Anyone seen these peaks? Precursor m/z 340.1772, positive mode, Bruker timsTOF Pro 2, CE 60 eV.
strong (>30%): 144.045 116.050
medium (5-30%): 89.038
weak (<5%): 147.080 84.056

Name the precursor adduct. [M+H]+. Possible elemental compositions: C18H21N5O2 (+1.2 ppm), C14H26FNO7 (+1.7 ppm), C10H25N7O4S (+3.1 ppm), C17H26ClN3O2 (-4.2 ppm), C15H25N5O2S (-8.8 ppm); 33 CHNOPSFCl formulas within 10 ppm. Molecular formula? C18H21N5O2. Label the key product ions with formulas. 144.045 C9H6NO+; 116.050 C8H6N+. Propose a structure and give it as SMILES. c1c[nH]c2cc(C(=O)NCC3CC(c4nncn4C)CC3O)ccc12. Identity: N-{[(1R,2R,4S)-2-hydroxy-4-(4-methyl-4H-1,2,4-triazol-3-yl)cyclopentyl]methyl}-1H-indole-6-carboxamide.
